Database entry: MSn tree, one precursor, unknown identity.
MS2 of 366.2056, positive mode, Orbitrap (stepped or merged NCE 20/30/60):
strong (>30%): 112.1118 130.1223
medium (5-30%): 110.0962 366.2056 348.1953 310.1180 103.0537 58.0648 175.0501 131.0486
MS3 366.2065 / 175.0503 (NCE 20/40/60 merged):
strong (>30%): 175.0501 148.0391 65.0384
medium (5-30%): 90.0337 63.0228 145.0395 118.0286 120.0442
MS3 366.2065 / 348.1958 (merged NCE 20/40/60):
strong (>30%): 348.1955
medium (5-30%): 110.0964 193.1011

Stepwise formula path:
C23H28NO3+, minus H2O gives C23H26NO2+
Ionization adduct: [M+H]+
Elemental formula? C23H27NO3
Deduced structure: CN1CCCCC1COC(=O)C1(O)c2ccccc2CCc2ccccc21
